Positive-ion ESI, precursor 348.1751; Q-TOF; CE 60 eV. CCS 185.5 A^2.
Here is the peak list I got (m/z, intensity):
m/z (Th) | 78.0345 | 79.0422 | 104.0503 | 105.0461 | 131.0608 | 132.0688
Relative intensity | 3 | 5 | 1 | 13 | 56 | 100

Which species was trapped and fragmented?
[M+H]+
Proposed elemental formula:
C18H25N3O2S
Structure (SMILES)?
CC1CCCC(NC(=O)CS(=O)Cc2cn3ccccc3n2)C1C
